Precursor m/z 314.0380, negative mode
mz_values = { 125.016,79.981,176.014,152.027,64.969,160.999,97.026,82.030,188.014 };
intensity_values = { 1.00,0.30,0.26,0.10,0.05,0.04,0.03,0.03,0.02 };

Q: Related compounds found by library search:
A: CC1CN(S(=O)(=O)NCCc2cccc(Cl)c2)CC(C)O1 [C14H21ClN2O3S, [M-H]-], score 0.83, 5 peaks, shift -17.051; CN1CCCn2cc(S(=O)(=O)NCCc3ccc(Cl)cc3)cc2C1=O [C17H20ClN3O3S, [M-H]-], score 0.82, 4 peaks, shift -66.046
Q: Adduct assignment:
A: [M-H]-
Q: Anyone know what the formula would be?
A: C12H14ClN3O3S
Q: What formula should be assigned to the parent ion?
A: C12H13ClN3O3S-
Q: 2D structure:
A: Cc1onc(N)c1S(=O)(=O)NCCc1cccc(Cl)c1
Q: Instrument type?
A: Bruker timsTOF Pro 2
Q: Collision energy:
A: 40 eV
Q: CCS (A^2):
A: 180.7
